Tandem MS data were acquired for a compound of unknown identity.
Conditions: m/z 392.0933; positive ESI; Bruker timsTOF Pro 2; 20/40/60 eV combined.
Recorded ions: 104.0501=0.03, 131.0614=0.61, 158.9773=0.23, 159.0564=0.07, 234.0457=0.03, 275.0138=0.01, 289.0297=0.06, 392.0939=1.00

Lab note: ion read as [M+H]+, so M = 392.0933 - 1.0073 = 391.0860 Da.
With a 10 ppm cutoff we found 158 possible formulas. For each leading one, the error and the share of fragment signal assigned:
C13H17N3O11 -0.7 ppm, 100%
C15H22NO7PS +1.4 ppm, 100%
C19H19Cl2N3O2 +1.5 ppm, 100%
C18H19ClN3O3P +2.0 ppm, 100%
C18H13N7O2S +2.2 ppm, 100%
C19H19Cl2N3O2 and C13H17N3O11 tie on the fragments. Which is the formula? C19H19Cl2N3O2 (+1.5 ppm, RDBE 11).
Key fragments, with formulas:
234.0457 C10H14Cl2NO+, loss of C9H6N2O
158.9773 C7H5Cl2+, loss of C12H15N3O2
Portions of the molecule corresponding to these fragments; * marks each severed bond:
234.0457 *N(CCCO)Cc1ccc(Cl)c(Cl)c1
158.9773 *Cc1ccc(Cl)c(Cl)c1
The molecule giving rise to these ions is O=C(Cc1c[nH]c2ncccc12)N(CCCO)Cc1ccc(Cl)c(Cl)c1 (C19H19Cl2N3O2).
